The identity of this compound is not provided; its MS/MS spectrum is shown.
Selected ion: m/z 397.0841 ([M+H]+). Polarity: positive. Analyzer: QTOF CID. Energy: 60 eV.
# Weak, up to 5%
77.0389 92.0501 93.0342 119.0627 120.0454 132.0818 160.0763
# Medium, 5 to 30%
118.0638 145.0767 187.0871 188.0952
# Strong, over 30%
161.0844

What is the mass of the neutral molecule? 396.0755. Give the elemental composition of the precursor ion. C18H16F3N2O3S+. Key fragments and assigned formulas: 187.0871 C11H11N2O+. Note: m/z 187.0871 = C11H11N2O+. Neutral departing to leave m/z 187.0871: C7H5F3O2S. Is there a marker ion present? 77.0389 = phenyl. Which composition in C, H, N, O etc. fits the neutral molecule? C18H15F3N2O3S. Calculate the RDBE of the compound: 11. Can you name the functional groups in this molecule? aniline nitrogen; sulfonamide; benzene ring; trifluoromethyl. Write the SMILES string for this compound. Cc1nc(-c2cccc(NS(=O)(=O)c3ccc(C(F)(F)F)cc3)c2)oc1C.
